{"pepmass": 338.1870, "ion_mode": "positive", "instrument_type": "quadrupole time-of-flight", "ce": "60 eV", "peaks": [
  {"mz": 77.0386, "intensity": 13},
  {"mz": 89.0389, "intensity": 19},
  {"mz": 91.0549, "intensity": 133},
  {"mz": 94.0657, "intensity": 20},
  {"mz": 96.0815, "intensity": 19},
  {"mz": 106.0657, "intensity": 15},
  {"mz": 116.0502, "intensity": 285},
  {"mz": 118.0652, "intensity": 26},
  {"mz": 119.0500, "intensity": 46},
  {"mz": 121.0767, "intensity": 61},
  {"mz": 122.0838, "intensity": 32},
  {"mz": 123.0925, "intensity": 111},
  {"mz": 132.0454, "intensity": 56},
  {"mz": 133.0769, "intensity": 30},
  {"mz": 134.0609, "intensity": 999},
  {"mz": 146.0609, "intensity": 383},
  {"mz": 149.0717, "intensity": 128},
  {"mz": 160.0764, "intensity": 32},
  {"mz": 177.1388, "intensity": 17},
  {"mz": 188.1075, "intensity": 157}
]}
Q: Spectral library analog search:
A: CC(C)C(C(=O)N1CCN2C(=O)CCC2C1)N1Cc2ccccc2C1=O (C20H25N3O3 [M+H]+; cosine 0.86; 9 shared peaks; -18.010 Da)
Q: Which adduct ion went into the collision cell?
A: [M+H]+
Q: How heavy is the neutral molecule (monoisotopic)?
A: 337.1790
Q: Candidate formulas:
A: C20H23N3O2 (+2.1 ppm), C12H24F5N3O2 (+2.5 ppm), C16H29ClFNO3 (-6.8 ppm); 30 CHNOPSFCl formulas within 10 ppm
Q: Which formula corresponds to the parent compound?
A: C20H23N3O2
Q: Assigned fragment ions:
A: 188.1075 C12H14NO+; 149.0717 C8H9N2O+; 146.0609 C9H8NO+; 134.0609 C8H8NO+; 123.0925 C7H11N2+; 121.0767 C7H9N2+; 116.0502 C8H6N+; 91.0549 C7H7+
Q: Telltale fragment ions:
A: 91.0549 = benzyl/tropylium
Q: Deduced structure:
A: Cc1ccnc(C)c1NC(=O)C(C(C)C)N1Cc2ccccc2C1=O
Q: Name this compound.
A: (2R)-N-(2,4-dimethylpyridin-3-yl)-3-methyl-2-(1-oxo-2,3-dihydro-1H-isoindol-2-yl)butanamide
